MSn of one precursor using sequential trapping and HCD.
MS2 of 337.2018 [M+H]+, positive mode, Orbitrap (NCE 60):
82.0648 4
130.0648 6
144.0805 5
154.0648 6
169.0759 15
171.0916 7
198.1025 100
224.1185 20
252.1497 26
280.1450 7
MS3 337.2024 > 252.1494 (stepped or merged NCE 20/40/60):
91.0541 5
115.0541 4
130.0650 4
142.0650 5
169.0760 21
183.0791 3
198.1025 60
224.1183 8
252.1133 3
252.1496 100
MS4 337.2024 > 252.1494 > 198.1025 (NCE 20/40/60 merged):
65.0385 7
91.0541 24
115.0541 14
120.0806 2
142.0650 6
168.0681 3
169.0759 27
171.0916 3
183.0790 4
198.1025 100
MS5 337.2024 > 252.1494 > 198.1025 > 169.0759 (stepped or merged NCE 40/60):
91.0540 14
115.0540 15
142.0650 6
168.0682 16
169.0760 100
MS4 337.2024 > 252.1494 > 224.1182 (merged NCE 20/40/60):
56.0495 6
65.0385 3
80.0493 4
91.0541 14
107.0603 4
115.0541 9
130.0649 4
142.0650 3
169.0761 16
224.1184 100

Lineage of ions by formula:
C20H25N4O+ -(C4H7NO)-> C16H18N3+ -(C4H6)-> C12H12N3+ -(CH3N)-> C11H9N2+
C20H25N4O+ -(C4H7NO)-> C16H18N3+ -(C2H4)-> C14H14N3+
1. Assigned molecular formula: C20H24N4O
2. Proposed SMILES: Cc1ccccc1-c1ccc(N2CCC(C(=O)NC3CC3)CC2)nn1
